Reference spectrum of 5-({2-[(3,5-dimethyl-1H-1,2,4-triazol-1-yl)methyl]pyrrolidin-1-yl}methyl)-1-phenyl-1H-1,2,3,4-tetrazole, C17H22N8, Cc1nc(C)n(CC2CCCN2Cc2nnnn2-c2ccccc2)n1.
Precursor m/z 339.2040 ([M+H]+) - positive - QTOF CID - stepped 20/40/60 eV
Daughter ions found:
strong (>30%): 96.0811 [C6H10N+] 193.1457 [C10H17N4+]
medium (5-30%): 77.0383 [C6H5+] 84.0807 [C5H10N+] 131.0609 [C8H7N2+] 214.1348 242.1406 [C13H16N5+] 339.2051 [C17H23N8+]
weak (<5%): 81.0568 [C5H7N+] 94.0653 [C6H8N+] 104.0496
CCS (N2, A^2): 175.8
